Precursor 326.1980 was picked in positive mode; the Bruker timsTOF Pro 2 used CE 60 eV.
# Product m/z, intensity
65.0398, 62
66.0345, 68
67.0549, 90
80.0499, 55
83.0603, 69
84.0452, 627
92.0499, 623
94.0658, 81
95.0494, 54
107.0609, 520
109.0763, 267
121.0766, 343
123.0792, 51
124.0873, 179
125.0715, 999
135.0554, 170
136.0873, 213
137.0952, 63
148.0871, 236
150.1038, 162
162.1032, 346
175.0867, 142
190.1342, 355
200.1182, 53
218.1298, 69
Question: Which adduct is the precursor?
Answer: [M+H]+
Question: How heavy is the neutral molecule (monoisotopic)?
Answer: 325.1903
Question: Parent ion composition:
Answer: C18H24N5O+
Question: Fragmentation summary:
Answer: 125.0715 C6H9N2O+; 92.0499 C6H6N+; 84.0452 C4H6NO+
Question: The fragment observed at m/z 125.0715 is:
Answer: C6H9N2O+
Question: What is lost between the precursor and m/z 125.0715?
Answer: C12H15N3
Question: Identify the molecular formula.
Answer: C18H23N5O
Question: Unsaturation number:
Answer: 10
Question: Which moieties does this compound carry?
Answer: amide, pyridine, piperidine, pyrimidine
Question: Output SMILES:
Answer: Cc1cccc(NC(=O)C2CCCN(c3cc(C)nc(C)n3)C2)n1
Question: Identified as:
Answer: 1-(2,6-dimethylpyrimidin-4-yl)-N-(6-methylpyridin-2-yl)piperidine-3-carboxamide
